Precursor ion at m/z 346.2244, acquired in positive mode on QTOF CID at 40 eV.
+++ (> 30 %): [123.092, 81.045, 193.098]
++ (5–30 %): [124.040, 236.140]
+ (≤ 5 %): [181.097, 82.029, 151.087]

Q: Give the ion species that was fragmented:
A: [M+H]+
Q: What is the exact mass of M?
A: 345.2165
Q: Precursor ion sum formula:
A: C18H28N5O2+
Q: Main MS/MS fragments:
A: 236.140 C12H18N3O2+, 193.098 C10H13N2O2+, 181.097 C9H13N2O2+, 124.040 C6H6NO2+, 123.092 C7H11N2+, 82.029 C4H4NO+, 81.045 C4H5N2+
Q: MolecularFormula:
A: C18H27N5O2
Q: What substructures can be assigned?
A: amide; tertiary amine; imidazole
Q: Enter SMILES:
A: Cc1noc(C)c1C(=O)N1CCCN(Cc2nccn2C(C)C)CC1
